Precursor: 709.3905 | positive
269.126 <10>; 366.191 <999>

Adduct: [2M+Na]+
Formula: C18H25N5O2
Precursor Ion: C36H50N10NaO4+
Fragments: 366.191 C18H25N5NaO2+
Instrument: Bruker timsTOF Pro 2
Collision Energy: 60 eV
Ccs: 262.4
